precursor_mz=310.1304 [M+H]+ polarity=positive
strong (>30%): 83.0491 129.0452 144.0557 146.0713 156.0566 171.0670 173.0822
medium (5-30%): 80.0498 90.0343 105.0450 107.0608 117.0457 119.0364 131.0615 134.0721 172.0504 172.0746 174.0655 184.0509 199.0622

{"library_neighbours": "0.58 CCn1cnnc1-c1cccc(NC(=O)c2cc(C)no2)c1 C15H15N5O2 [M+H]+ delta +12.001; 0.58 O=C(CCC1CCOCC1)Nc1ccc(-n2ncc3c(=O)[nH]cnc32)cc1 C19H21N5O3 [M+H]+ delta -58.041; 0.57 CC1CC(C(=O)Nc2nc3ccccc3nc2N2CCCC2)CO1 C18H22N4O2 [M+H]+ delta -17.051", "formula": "C16H15N5O2", "fragments": "172.0746 C11H10NO+; 119.0364 C5H3N4+; 83.0491 C5H7O+", "smiles": "CC1CC1C(=O)Nc1ccc(-n2ncc3c(=O)[nH]cnc32)cc1", "instrument": "Bruker timsTOF Pro 2", "collision_energy": "60 eV", "ccs": "181.6"}
